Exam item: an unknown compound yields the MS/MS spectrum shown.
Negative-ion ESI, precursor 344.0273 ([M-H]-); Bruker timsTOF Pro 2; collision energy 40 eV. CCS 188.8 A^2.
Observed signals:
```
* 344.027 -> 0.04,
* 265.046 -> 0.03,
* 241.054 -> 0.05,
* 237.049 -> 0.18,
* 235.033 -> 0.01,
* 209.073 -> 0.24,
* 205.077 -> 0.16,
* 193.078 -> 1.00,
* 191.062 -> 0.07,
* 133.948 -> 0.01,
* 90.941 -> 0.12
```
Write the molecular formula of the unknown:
C16H12ClN3O2S
SMILES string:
c1ccc(Nc2ccc(NC(=O)c3snc(O)c3Cl)cc2)cc1
